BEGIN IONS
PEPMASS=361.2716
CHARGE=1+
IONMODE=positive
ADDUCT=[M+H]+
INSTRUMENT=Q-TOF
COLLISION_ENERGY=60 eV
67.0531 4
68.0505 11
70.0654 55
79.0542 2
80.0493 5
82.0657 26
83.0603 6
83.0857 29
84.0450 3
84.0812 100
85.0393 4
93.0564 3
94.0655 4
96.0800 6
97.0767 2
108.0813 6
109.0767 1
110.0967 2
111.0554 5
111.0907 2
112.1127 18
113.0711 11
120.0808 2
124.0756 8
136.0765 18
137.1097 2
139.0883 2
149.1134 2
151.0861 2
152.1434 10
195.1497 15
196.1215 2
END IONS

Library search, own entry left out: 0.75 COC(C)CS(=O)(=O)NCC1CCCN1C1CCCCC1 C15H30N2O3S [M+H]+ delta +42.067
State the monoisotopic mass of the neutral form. 360.2638
Give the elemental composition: C19H32N6O
Product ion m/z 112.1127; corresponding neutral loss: C12H19N5O
Signature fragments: 84.0812 = tetrahydropyridinium (piperidine type), 70.0654 = pyrrolinium (proline/pyrrolidine immonium)
What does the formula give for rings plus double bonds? 7
Annotated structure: Cc1c(C(=O)NC2CCN(CC3CCCC3)C2)nnn1C1CCNCC1
